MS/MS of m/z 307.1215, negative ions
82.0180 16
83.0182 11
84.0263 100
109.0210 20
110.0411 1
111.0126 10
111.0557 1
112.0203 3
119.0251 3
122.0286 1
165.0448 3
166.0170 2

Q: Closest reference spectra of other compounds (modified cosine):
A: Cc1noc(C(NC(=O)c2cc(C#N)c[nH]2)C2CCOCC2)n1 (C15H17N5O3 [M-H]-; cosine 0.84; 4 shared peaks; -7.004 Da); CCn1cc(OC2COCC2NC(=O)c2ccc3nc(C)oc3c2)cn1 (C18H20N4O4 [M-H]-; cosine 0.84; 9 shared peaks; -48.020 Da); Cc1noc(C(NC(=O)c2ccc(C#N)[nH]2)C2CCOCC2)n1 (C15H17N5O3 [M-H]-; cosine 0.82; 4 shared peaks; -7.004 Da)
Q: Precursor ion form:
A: [M-H]-
Q: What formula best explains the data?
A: C14H17FN4O3
Q: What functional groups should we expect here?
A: amide; pyrazole; aryl fluoride
Q: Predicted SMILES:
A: CCn1cc(OC2COCC2NC(=O)c2cc(F)c[nH]2)cn1
Q: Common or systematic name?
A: N-[(3S,4S)-4-[(1-ethyl-1H-pyrazol-4-yl)oxy]oxolan-3-yl]-4-fluoro-1H-pyrrole-2-carboxamide
Q: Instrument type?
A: Bruker timsTOF Pro 2
Q: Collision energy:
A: 60 eV
Q: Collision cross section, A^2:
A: 166.6
